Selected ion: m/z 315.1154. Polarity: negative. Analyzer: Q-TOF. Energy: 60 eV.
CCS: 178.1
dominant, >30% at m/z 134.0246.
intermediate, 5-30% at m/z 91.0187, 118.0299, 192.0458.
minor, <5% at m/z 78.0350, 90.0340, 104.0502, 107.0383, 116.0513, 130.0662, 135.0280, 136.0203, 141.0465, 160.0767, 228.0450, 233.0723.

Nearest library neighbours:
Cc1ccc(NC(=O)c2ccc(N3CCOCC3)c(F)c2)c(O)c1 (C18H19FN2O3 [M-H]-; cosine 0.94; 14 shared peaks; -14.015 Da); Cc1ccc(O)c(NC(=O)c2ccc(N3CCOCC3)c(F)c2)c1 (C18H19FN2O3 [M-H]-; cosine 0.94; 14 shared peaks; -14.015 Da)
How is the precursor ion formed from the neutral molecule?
[M-H]-
Neutral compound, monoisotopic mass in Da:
316.1223
Formula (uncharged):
C17H17FN2O3
What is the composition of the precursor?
C17H16FN2O3-
Neutral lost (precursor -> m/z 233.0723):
C2H7FO2
Molecular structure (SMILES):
O=C(Nc1ccccc1O)c1ccc(N2CCOCC2)c(F)c1
Molecule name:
3-fluoro-N-(2-hydroxyphenyl)-4-(morpholin-4-yl)benzamide
